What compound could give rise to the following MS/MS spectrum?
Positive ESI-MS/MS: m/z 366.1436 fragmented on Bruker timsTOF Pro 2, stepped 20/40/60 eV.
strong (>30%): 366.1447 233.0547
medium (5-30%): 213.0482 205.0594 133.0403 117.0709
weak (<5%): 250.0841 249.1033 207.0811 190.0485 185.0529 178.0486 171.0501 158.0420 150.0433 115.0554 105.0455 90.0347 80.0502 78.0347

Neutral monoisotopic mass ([M+H]+): 366.1436 - 1.0073 = 365.1363 Da
Formula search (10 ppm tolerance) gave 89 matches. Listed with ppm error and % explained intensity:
C13H16FN9O3 +0.8 ppm, 100%
C11H18F3N9S +1.4 ppm, 100%
C18H18F3N3O2 +3.3 ppm, 100%
C16H15N9O2 +4.0 ppm, 100%
Fragment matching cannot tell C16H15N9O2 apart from C18H18F3N3O2; the correct formula is C18H18F3N3O2 (+3.3 ppm, RDBE 10).
Can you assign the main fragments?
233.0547 C9H8F3N2O2+, loss of C9H11N
213.0482 C9H7F2N2O2+, loss of C9H12FN
205.0594 C8H8F3N2O+, loss of C10H11NO
178.0486 C7H7F3NO+, loss of C11H12N2O
150.0433 C7H6N2O2+, loss of C11H13F3N
Output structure O=C(NCc1ccnc(OCC(F)(F)F)c1)NC1Cc2ccccc2C1, formula C18H18F3N3O2.
Similar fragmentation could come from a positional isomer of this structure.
